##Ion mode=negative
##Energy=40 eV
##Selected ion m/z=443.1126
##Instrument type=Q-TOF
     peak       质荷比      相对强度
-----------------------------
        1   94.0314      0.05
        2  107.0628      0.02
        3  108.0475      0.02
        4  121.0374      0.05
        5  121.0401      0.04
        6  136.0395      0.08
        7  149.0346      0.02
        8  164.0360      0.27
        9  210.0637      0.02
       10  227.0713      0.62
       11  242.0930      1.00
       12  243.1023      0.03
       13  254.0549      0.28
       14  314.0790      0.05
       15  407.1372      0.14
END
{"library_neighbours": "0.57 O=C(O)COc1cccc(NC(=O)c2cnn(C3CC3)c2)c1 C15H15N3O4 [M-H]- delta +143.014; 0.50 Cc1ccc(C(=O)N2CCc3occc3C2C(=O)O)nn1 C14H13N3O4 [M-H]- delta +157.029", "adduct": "[M+Cl]-", "neutral_mass": "408.1434", "candidate_formulas": "C21H20N4O5 (-0.4 ppm), C13H22ClFN8O4 (-1.1 ppm), C11H21ClF4N8O2 (+4.9 ppm), C18H23F3O7 (+8.8 ppm), C18H21F5N2O3 (-9.9 ppm); 176 CHNOPSFCl formulas within 10 ppm", "formula": "C21H20N4O5", "fragments": "407.1372 C21H19N4O5-; 314.0790 C15H12N3O5-; 242.0930 C13H12N3O2-; 164.0360 C8H6NO3-; 136.0395 C7H6NO2-; 121.0401 C6H5N2O-; 94.0314 C5H4NO-", "smiles": "C(=O)(Nc1ccc(NC(=O)c2cccnc2)c(OC)c1)C(C)NC(=O)c1ccoc1"}
